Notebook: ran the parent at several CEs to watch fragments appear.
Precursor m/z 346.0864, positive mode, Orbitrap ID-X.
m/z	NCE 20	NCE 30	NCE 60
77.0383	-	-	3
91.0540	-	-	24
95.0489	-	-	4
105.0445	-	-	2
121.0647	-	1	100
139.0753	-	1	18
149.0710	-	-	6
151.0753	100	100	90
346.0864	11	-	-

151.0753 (C9H11O2+) dominates at low energy and 121.0647 (C8H9O+) at high energy.
{"adduct": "[M+H]+", "fragments": "151.0753 C9H11O2+; 139.0753 C8H11O2+; 121.0647 C8H9O+; 91.0540 C7H7+", "formula": "C16H15N3O4S", "smiles": "N(Cc1ccc(OC)cc1OC)c1ncnc2c(C(=O)O)csc12"}
